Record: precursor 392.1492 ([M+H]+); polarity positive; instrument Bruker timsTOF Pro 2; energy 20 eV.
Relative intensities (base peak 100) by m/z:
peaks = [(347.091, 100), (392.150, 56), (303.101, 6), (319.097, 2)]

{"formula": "C18H22ClN5O3", "smiles": "CN(C)CCN(CC(=O)O)C(=O)c1nc(C2CC2)n(-c2ccccc2Cl)n1"}
